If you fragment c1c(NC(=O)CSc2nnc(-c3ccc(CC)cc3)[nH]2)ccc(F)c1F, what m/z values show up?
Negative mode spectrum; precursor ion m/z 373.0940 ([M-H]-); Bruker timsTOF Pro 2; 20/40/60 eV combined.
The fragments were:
strong (>30%): 204.061 244.056 [C12H10N3OS-] 299.113 373.095 [C18H15F2N4OS-]
medium (5-30%): 128.032 [C6H4F2N-] 172.089 [C10H10N3-] 175.047 203.053 216.061 218.077
weak (<5%): 153.027 167.018 179.992 [C8H3FNOS-] 188.054 284.089
